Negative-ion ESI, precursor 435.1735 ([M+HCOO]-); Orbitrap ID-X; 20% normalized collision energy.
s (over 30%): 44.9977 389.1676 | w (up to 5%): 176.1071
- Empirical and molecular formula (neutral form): C21H24F2N2O3
- MS2 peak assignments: 389.1676 C21H23F2N2O3-
- Which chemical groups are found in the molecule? phenol; urea; benzene ring; piperidine
- What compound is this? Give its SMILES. CC(NC(=O)N1CCC(c2ccc(O)cc2)CC1)c1cccc(OC(F)F)c1
- Compound: N-{1-[3-(difluoromethoxy)phenyl]ethyl}-4-(4-hydroxyphenyl)piperidine-1-carboxamide
